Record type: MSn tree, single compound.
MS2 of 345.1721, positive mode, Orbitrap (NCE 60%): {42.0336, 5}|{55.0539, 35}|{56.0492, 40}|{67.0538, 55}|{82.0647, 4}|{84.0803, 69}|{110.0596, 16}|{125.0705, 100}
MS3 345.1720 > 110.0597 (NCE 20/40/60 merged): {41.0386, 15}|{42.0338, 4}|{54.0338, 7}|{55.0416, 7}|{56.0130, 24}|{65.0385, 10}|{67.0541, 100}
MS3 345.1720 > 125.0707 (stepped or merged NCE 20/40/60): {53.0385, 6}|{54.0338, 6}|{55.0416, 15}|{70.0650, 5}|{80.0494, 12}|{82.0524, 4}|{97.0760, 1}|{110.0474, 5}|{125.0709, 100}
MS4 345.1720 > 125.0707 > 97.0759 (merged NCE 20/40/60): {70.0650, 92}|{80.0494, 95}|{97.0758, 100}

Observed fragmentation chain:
C18H22FN4O2+ -(C12H14FN3O)-> C6H8NO+
C18H22FN4O2+ -(C12H13FN2O)-> C6H9N2O+ -(CO)-> C5H9N2+
1. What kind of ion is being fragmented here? [M+H]+
2. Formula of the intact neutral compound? C18H21FN4O2
3. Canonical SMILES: CCc1cnc(OC2CCN(C(=O)Nc3ccccc3F)CC2)nc1
